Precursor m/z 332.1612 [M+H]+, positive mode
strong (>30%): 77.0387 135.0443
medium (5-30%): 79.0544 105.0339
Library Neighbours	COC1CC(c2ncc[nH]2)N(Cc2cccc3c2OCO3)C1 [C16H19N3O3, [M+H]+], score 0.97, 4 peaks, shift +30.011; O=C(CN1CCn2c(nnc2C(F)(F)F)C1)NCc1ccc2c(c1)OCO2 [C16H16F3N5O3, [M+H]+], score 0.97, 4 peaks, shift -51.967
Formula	C17H21N3O4
Fragments	135.0443 C8H7O2+, 105.0339 C7H5O+, 79.0544 C6H7+, 77.0387 C6H5+
Smiles	Cc1noc(C(NCc2cccc3c2OCO3)C2CCOCC2)n1
Name	[(1,3-dioxaindan-4-yl)methyl][(3-methyl-1,2,4-oxadiazol-5-yl)(oxan-4-yl)methyl]amine
Instrument	Bruker timsTOF Pro 2
Collision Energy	60 eV
Ccs	173.8
